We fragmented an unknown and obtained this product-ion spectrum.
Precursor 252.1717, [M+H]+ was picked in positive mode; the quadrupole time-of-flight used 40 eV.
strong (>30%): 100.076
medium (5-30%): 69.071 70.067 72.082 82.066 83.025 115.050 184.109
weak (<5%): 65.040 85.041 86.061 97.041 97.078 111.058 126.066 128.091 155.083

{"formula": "C13H21N3O2", "smiles": "CC(C)=CCN1CC(C)OC(c2nc(C)no2)C1", "name": "(2R,6R)-2-methyl-6-(3-methyl-1,2,4-oxadiazol-5-yl)-4-(3-methylbut-2-en-1-yl)morpholine"}
